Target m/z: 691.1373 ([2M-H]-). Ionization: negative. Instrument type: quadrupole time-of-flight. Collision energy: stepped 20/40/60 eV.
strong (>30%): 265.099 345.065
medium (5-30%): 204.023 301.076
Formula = C17H15ClN2O4
Rdbe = 11
Groups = carboxylic acid, amide, benzene ring, pyridine, pyrrolidine, aryl chloride
Name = 1-[3-chloro-4-(pyridin-4-yloxy)benzoyl]pyrrolidine-2-carboxylic acid
Smiles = O=C(O)C1CCCN1C(=O)c1ccc(Oc2ccncc2)c(Cl)c1
